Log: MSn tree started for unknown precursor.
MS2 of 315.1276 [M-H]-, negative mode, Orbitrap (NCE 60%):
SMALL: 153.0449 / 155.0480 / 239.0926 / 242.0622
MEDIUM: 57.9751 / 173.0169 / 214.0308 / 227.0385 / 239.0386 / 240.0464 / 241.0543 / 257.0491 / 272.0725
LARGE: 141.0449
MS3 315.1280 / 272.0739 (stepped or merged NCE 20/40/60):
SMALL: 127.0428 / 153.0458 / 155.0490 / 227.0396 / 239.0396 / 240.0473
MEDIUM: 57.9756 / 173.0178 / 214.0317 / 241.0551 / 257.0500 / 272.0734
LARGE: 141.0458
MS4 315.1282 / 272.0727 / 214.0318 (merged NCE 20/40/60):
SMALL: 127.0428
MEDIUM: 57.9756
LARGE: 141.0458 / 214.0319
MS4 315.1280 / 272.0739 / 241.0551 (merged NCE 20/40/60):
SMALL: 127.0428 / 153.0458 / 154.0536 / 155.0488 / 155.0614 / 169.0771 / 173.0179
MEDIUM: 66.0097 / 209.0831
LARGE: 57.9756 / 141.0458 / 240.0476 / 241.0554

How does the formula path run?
C16H19N4OS-, minus C3H7 gives C13H12N4OS-, minus C3H6O gives C10H6N4S-
C16H19N4OS-, minus C3H7 gives C13H12N4OS-, minus CH3O gives C12H9N4S-
{"formula": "C16H20N4OS", "smiles": "COCCn1c(SC(C)C)nnc1-c1c[nH]c2ccccc12"}
